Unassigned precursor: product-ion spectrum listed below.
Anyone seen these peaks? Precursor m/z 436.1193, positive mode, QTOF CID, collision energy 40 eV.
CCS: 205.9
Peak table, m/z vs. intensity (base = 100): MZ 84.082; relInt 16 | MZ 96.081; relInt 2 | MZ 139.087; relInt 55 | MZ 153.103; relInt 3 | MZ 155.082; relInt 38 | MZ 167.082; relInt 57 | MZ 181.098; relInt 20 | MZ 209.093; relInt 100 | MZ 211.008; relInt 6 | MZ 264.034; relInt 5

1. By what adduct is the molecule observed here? [M+H]+
2. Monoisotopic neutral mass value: 435.1110
3. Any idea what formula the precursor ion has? C19H20ClFN5O4+
4. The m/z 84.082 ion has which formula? C5H10N+
5. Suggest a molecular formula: C19H19ClFN5O4
6. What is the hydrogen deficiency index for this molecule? 12
7. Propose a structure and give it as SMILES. O=C(CCN1C(=O)NC2(CCCC2)C1=O)NCc1noc(-c2ccc(Cl)cc2F)n1
